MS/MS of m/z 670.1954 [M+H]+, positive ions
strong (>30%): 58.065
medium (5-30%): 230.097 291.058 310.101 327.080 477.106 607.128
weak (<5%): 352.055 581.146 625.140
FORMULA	C35H32FN5O4S2
NEUTRAL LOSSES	C2H7N (dimethylamine or ethylamine) to 625.140
DIAGNOSTIC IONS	58.065 = dimethyliminium
CLASS	Organoheterocyclic compounds > Tetrahydroisoquinolines
SMILES	CN(C)CC#Cc1ccc(OCCCc2sc(N3CCc4cccc(C(=O)Nc5nc6ccccc6s5)c4C3)nc2C(=O)O)c(F)c1
INSTRUMENT	Orbitrap ID-X
COLLISION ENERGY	NCE 30
